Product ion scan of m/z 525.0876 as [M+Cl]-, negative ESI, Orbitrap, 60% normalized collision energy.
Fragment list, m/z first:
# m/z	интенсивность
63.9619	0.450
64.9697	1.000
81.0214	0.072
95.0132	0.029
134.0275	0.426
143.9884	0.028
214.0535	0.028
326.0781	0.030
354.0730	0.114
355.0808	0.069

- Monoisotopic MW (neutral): 490.1174
- Molecular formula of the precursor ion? C24H21ClF3N2O4S-
- Major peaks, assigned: 134.0275 C4H8NO2S-, 64.9697 HO2S-, 63.9619 O2S-
- m/z 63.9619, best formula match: O2S-
- If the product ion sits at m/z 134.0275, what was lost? C20H13ClF3NO2
- Best-fit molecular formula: C24H21F3N2O4S
- Anyone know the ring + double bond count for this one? 14
- Substructures: ketone; sulfonamide; benzene ring; pyridine; pyrrolidine; trifluoromethyl
- Inferred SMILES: O=C(Cn1cc(S(=O)(=O)N2CCCC2)ccc1=O)c1ccc(-c2cccc(C(F)(F)F)c2)cc1
- Name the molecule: TBOPP
